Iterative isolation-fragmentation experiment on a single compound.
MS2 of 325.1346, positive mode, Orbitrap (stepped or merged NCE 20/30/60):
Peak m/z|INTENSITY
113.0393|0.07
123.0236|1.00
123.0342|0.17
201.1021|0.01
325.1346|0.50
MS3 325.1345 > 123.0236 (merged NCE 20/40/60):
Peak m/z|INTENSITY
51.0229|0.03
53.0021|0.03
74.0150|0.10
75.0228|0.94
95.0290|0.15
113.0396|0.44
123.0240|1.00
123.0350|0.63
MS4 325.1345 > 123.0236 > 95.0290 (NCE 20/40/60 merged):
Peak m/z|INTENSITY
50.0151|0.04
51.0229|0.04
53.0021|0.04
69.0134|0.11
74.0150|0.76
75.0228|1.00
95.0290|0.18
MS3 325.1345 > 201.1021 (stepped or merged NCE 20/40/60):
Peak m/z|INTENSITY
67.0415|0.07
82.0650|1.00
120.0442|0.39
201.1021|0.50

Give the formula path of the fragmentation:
C19H18FN2O2+ -(C12H14N2O)-> C7H4FO+ -(CO)-> C6H4F+
C19H18FN2O2+ -(C7H5FO)-> C12H13N2O+
Ionization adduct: [M+H]+
Formula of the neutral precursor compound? C19H17FN2O2
What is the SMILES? O=C(c1ccc(F)cc1)N1CCC(c2nc3ccccc3o2)CC1
